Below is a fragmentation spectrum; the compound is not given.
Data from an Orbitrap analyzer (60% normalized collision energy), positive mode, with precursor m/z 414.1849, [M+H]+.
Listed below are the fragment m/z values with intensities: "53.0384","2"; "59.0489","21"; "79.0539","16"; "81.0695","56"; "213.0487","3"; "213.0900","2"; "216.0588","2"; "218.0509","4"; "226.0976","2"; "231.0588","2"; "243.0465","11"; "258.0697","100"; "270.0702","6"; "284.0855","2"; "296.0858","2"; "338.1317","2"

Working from [M+H]+: M = 414.1849 - 1.0073 = 413.1776 Da.
Candidates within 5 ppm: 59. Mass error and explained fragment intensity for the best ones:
C22H27N3O3S +0.8 ppm, 100%
C14H23N9O6 +1.2 ppm, 99%
C17H34Cl2N3O2P +2.6 ppm, 97%
best_formula=C22H27N3O3S ppm_error=+0.8 rdbe=11
Candidate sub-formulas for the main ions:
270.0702 C14H12N3OS+, loss of C8H16O2
258.0697 C13H12N3OS+, loss of C9H16O2
81.0695 C6H9+, loss of C16H19N3O3S
79.0539 C6H7+, loss of C16H21N3O3S
59.0489 C3H7O+, loss of C19H21N3O2S
Bond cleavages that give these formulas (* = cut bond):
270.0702 *C(*)Nc1cc(=O)n(C)c2ccc(-c3cncs3)cc12
258.0697 *Nc1cc(=O)n(C)c2ccc(-c3cncs3)cc12
81.0695 *C1CCC(*)CC1
79.0539 *C1CCC(*)CC1
Compound: CD38 inhibitor 1. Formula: C22H27N3O3S. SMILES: COCCOC1CCC(Nc2cc(=O)n(C)c3ccc(-c4cncs4)cc23)CC1.
